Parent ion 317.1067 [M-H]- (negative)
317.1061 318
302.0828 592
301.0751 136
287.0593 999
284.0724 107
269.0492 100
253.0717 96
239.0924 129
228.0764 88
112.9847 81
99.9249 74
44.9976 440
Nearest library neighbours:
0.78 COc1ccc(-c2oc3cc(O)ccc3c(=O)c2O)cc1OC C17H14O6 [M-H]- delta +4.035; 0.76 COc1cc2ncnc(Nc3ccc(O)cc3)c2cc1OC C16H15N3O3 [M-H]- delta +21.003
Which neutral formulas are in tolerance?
C10H18F4N4OS (+0.7 ppm), C15H18N4O2S (-3.4 ppm), C14H23Cl2F3 (+3.4 ppm), C7H20ClFN8OS (-4.3 ppm); 28 CHNOPSFCl formulas within 5 ppm
Which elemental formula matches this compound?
C15H18N4O2S
Product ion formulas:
302.0828 C14H14N4O2S-, 301.0751 C14H13N4O2S-, 287.0593 C13H11N4O2S-
Compound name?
N-(4-methoxy-3-{[5-methyl-2-(methylsulfanyl)pyrimidin-4-yl]amino}phenyl)acetamide
Enter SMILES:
COc1ccc(NC(C)=O)cc1Nc1nc(SC)ncc1C
Instrument:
Orbitrap ID-X
Which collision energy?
NCE 30%
